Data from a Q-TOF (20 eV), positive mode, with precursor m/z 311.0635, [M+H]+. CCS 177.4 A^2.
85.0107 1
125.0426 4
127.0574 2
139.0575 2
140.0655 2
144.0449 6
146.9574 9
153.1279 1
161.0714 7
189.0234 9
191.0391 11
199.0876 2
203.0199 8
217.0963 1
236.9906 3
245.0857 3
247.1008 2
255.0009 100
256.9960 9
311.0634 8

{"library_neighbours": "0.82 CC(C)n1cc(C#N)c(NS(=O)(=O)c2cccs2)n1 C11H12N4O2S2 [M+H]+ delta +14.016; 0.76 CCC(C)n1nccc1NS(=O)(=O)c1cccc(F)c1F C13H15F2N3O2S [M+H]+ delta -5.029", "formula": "C12H14N4O2S2", "fragments": "255.0009 C8H7N4O2S2+, 203.0199 C8H11O2S2+, 146.9574 C4H3O2S2+, 125.0426 C7H9S+", "rdbe": "8", "smiles": "CC(C)(C)c1ccc(S(=O)(=O)Nc2[nH]ncc2C#N)s1", "name": "5-tert-butyl-N-(4-cyano-1H-pyrazol-5-yl)thiophene-2-sulfonamide"}
